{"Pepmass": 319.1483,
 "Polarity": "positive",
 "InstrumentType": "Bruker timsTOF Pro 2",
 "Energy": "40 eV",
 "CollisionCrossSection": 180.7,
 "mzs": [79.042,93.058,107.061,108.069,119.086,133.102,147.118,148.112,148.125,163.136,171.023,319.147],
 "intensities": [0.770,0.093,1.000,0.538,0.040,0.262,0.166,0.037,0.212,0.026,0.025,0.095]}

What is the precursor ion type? [M+H]+. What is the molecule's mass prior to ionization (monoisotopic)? 318.1402. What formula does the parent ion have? C17H23N2O2S+. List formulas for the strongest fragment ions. 148.125 C11H16+, 133.102 C10H13+, 108.069 C6H8N2+, 107.061 C6H7N2+, 79.042 C5H5N+. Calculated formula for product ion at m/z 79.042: C5H5N+. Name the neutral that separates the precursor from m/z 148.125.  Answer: C6H7N2O2S. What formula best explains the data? C17H22N2O2S. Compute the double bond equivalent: 8. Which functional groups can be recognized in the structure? sulfonamide; benzene ring; pyridine. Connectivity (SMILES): Cc1c(C)c(C)c(S(=O)(=O)NCc2cccnc2)c(C)c1C. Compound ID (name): 2,3,4,5,6-pentamethyl-N-[(pyridin-3-yl)methyl]benzene-1-sulfonamide.
